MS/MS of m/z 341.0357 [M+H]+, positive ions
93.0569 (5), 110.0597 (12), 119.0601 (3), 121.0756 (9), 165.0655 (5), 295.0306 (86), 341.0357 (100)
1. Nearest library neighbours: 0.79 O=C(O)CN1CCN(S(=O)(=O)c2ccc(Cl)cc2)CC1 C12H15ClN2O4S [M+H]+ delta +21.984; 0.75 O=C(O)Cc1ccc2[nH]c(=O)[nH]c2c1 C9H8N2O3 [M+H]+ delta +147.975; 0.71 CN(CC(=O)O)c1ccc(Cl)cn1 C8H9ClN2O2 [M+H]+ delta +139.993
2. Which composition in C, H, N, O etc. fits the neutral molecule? C14H13ClN2O4S
3. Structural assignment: O=C(O)CN(Cc1ccccn1)S(=O)(=O)c1cccc(Cl)c1
4. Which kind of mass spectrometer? Orbitrap ID-X
5. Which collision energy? NCE 20
